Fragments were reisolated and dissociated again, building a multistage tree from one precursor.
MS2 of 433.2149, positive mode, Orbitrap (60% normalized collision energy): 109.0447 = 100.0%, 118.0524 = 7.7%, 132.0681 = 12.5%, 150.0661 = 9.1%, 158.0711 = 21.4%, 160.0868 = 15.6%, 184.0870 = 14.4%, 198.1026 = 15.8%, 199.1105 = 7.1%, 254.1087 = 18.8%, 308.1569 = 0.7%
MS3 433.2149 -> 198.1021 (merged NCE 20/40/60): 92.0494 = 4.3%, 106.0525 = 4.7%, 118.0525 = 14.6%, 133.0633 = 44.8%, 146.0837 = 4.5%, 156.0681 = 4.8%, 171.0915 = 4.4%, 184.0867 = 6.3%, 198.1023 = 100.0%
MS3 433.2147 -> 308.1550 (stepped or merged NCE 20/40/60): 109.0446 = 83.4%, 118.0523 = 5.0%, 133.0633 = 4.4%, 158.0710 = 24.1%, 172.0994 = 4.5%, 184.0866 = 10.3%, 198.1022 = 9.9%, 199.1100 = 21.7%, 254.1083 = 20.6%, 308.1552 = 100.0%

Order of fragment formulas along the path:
C24H26FN6O+ -(C12H14FN3O)-> C12H12N3+
C24H26FN6O+ -(C5H7N3O)-> C19H19FN3+
1. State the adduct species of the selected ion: [M+H]+
2. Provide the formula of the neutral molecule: C24H25FN6O
3. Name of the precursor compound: Mizolastine
4. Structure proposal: CN(c1nccc(=O)[nH]1)C1CCN(c2nc3ccccc3n2Cc2ccc(F)cc2)CC1
